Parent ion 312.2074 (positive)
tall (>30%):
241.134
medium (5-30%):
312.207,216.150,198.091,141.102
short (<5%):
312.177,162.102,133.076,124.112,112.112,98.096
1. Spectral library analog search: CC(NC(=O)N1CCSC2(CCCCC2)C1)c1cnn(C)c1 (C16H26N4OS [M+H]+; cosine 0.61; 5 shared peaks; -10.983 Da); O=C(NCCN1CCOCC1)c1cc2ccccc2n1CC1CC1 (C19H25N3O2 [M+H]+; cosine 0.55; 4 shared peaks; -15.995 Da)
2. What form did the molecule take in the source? [M+H]+
3. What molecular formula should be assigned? C19H25N3O
4. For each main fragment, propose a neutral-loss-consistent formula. 241.134 C15H17N2O+, 216.150 C13H18N3+, 198.091 C13H12NO+, 141.102 C7H13N2O+, 98.096 C6H12N+
5. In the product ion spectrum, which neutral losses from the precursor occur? C4H9N (pyrrolidine) to 241.134
6. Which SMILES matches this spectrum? CCn1cc(-c2ccccc2)cc1C(=O)NCCN1CCCC1
7. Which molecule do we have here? 1-ETHYL-4-PHENYL-N-[2-(PYRROLIDIN-1-YL)ETHYL]-1H-PYRROLE-2-CARBOXAMIDE
8. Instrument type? Orbitrap ID-X
9. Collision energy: NCE 30%
